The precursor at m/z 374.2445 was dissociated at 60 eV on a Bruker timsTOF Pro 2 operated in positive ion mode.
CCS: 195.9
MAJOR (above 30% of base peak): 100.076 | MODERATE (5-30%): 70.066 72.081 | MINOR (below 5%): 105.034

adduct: [M+H]+
fragments: 105.034 C7H5O+; 100.076 C5H10NO+; 72.081 C4H10N+; 70.066 C4H8N+
diagnostic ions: 105.034 = benzoyl; 100.076 = methylene-morpholinium
formula: C21H31N3O3
groups: amide; tertiary amine; benzene ring; piperidine; morpholine
smiles: CCCN(C(=O)C1COCCN1C)C1CCN(C(=O)c2ccccc2)CC1
